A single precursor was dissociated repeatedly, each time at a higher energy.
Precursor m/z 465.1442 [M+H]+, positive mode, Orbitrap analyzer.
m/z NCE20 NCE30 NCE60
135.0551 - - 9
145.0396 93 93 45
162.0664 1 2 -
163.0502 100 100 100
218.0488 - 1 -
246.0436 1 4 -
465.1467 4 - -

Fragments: 163.0502 C8H7N2O2+; 145.0396 C8H5N2O+
Formula: C23H21ClN6O3
Name: THPP-1
Smiles: COCCOc1nc(-c2ccc(Cl)nc2)nc2c1CN(C(=O)c1ncn3ccccc13)CC2
